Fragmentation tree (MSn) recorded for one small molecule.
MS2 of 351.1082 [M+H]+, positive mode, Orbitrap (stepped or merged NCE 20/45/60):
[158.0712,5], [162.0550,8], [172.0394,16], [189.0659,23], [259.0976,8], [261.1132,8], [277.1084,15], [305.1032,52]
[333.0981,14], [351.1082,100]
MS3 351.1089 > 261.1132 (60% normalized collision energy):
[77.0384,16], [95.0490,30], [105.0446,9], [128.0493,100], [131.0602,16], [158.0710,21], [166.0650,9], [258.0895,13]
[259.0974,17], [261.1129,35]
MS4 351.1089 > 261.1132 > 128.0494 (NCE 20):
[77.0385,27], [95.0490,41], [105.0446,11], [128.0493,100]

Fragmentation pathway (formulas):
C18H15N4O4+ -(C2H2O4)-> C16H13N4+
1. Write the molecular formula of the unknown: C18H14N4O4
2. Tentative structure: O=C(O)c1cccc(Nc2ccnc(Nc3cccc(C(=O)O)c3)n2)c1
